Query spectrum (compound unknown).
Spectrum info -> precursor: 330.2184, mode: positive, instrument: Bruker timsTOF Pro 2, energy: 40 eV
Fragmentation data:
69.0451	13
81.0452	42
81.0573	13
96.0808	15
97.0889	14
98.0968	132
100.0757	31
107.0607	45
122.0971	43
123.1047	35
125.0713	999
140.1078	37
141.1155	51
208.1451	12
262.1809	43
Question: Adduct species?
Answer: [M+H]+
Question: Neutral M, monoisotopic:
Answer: 329.2103
Question: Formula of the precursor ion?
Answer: C19H28N3O2+
Question: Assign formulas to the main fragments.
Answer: 141.1155 C8H15NO+, 125.0713 C6H9N2O+, 98.0968 C6H12N+
Question: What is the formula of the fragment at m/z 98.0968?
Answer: C6H12N+
Question: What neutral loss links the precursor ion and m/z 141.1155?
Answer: C11H13N2O
Question: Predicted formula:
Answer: C19H27N3O2
Question: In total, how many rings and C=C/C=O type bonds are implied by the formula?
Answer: 8
Question: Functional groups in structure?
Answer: alcohol; tertiary amine; benzene ring; piperidine; pyrazole
Question: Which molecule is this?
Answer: 1-[4-(2,6-dimethylphenoxy)piperidin-1-yl]-3-(1H-pyrazol-1-yl)propan-2-ol
Question: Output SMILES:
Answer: Cc1cccc(C)c1OC1CCN(CC(O)Cn2cccn2)CC1
